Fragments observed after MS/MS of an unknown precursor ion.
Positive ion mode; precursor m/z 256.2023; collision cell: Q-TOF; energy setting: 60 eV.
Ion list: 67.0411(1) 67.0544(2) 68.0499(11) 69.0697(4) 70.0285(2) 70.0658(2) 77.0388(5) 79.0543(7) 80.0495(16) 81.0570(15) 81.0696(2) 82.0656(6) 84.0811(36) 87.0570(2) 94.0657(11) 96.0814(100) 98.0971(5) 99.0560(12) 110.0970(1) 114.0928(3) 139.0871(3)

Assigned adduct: [M+H]+. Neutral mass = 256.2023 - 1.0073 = 255.1950 Da.
Of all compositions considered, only C13H25N3O2 agrees within 10 ppm (error +1.4 ppm, RDBE 3).
Candidate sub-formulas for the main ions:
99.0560 C4H7N2O+, loss of C9H19NO
96.0814 C6H10N+, loss of C7H16N2O2
94.0657 C6H8N+, loss of C7H18N2O2
84.0811 C5H10N+, loss of C8H16N2O2; tetrahydropyridinium (piperidine type)
81.0570 C5H7N+, loss of C8H19N2O2
80.0495 C5H6N+, loss of C8H20N2O2
68.0499 C4H6N+, loss of C9H20N2O2
Putative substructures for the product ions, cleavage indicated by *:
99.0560 *C(*)N1CCNC1=O
96.0814 *CN1CCCC(*)C1
94.0657 *CN1CCCC(*)C1
84.0811 *C1CCCN(*)C1
Identification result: 1-[1-(3-hydroxy-3-methylbutyl)piperidin-3-yl]imidazolidin-2-one (C13H25N3O2) with SMILES CC(C)(O)CCN1CCCC(N2CCNC2=O)C1.
